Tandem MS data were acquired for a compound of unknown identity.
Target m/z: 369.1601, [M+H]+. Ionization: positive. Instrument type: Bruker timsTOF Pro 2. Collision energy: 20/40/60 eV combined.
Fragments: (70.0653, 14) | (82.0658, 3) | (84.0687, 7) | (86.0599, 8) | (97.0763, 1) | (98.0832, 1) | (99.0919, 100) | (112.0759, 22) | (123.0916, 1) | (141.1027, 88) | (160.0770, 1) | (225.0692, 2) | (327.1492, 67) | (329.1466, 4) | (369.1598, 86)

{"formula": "C16H24N4O4S", "smiles": "CC(=O)N1CCN(CC(=O)Nc2cc(S(N)(=O)=O)cc(C)c2C)CC1"}
